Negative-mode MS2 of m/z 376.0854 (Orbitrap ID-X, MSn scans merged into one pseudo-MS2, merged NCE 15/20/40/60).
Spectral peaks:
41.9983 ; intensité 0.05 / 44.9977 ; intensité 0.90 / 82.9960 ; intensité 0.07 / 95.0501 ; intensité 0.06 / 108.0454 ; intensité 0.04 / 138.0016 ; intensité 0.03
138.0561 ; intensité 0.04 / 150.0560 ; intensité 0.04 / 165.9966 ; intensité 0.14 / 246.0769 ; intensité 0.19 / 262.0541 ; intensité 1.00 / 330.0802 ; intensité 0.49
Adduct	[M+HCOO]-
Neutral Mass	331.0878
Candidate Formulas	C17H17NO4S (-1.9 ppm), C8H16F3N7S2 (+3.4 ppm), C10H17N7O2S2 (-4.0 ppm); 36 CHNOPSFCl formulas within 5 ppm
Formula	C17H17NO4S
Precursor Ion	C18H18NO6S-
Fragments	330.0802 C17H16NO4S-; 262.0541 C13H12NO3S-; 246.0769 C13H12NO4-
Groups	amide, alcohol, furan, thiophene
Smiles	Cc1cc(C(=O)NCC(O)(c2ccsc2)c2ccco2)c(C)o1
